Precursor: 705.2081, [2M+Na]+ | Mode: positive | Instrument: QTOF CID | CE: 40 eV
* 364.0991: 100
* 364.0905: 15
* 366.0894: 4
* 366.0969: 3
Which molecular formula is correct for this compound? C19H19NO3S. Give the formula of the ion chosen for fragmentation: C38H38N2NaO6S2+.
